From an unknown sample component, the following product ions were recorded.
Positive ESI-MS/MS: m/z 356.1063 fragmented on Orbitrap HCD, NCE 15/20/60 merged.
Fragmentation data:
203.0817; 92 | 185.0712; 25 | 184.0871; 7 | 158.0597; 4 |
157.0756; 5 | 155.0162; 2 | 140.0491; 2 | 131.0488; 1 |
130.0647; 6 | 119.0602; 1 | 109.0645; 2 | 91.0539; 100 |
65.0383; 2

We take [M+H]+, so the intact neutral weighs 356.1063 - 1.0073 = 355.0990 Da.
Elemental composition C18H17N3O3S (-0.1 ppm, RDBE 12), picked from 48 formulas within 5 ppm.
Annotated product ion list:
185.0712 C11H9N2O+, loss of C7H9NO2S
184.0871 C11H10N3+, loss of C7H8O3S
157.0756 C10H9N2+, loss of C8H9NO3S
91.0539 C7H7+, loss of C11H11N3O3S; benzyl/tropylium
Solution: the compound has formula C18H17N3O3S and SMILES C(=O)(NS(=O)(=O)c1ccc(C)cc1)c1ccn(Cc2ccccc2)n1.
